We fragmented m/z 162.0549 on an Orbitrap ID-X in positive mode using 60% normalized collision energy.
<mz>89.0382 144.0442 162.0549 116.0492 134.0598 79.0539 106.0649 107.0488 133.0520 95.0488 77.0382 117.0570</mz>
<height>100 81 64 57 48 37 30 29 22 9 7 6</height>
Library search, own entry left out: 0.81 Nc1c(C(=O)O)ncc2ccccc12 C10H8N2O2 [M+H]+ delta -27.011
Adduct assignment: [M+H]+
What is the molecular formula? C9H7NO2
Precursor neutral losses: H2O (water) to 144.0442; CO (carbon monoxide) to 134.0598
Are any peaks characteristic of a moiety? 77.0382 = phenyl
What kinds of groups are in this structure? phenol; benzene ring; pyridine
Translate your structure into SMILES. c1c(O)cnc2c(O)cccc12
Identify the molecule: Jineol
What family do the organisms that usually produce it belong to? Scolopendridae
